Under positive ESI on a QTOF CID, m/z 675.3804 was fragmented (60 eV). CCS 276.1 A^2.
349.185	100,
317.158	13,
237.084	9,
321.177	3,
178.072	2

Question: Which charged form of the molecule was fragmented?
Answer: [2M+Na]+
Question: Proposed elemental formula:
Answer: C15H26N4O4
Question: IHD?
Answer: 5
Question: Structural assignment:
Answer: n1nn(C2COCC2OC)cc1C(=O)NCC(CC)(CC)OC
